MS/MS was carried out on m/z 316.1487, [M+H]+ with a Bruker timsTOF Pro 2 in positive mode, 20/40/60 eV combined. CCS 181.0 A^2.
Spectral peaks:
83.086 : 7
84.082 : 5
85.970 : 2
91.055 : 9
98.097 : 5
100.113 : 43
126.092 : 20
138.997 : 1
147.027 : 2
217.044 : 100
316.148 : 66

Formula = C17H21N3OS
Smiles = CC1CCCN(C(=O)Nc2ncc(Cc3ccccc3)s2)C1
Name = N-(5-benzyl-1,3-thiazol-2-yl)-3-methylpiperidine-1-carboxamide
